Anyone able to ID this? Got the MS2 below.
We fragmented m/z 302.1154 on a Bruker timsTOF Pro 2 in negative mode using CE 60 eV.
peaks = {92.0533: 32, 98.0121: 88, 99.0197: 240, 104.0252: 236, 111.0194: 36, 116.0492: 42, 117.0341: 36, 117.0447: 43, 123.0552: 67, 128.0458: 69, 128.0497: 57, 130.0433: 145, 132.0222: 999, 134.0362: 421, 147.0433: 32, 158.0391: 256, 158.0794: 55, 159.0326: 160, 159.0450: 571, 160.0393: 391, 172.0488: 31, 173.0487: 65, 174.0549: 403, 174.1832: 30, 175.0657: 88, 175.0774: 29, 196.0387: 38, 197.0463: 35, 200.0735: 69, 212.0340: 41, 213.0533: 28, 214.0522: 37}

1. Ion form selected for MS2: [M-H]-
2. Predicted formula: C15H17N3O4
3. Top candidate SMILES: COc1cccc2cc(C(C)NC(=O)C3CNC(=O)N3)oc12
